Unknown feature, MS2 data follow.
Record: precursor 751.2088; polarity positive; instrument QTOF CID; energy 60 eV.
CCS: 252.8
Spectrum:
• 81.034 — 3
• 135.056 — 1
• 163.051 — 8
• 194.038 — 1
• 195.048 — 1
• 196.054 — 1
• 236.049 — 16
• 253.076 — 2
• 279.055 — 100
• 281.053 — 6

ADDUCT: [2M+H]+
FORMULA: C16H17N5O4S
SMILES: Cc1occc1-c1nnc(SCC(=O)NC(=O)NCc2ccco2)n1C
